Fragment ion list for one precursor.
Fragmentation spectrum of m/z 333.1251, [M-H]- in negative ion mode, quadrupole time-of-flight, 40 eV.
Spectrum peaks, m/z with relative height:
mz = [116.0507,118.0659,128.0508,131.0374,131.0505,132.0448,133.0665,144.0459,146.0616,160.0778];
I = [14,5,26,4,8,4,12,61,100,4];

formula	C20H18N2O3
smiles	Cc1c(CNC(=O)C2CC(=O)Nc3ccccc32)oc2ccccc12
